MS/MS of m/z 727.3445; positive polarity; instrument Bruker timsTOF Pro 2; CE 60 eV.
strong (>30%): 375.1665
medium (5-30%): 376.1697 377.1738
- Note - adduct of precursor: [2M+Na]+
- Candidate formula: C21H24N2O3
- Precursor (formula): C42H48N4NaO6+
